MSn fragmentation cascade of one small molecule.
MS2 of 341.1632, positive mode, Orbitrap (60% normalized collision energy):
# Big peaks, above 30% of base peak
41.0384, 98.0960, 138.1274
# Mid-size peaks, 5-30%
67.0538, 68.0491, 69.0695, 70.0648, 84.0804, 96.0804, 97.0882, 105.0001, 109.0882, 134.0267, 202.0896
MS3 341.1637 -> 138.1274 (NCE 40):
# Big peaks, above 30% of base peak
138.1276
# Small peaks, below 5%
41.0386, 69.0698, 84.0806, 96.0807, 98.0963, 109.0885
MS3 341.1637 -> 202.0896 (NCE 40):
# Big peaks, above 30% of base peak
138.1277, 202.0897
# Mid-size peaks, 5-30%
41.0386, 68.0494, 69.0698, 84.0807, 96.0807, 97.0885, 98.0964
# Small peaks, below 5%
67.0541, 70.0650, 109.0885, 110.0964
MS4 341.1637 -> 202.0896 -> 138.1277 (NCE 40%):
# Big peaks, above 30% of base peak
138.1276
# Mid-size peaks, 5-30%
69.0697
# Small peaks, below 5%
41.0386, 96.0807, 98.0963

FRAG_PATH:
C15H25N4O3S+ -(C6H9N3O)-> C9H16NO2S+
Adduct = [M+H]+
Formula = C15H24N4O3S
Smiles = c1(N(C)CC2CCN(S(=O)(=O)C3CC3)CC2)nccnc1OC
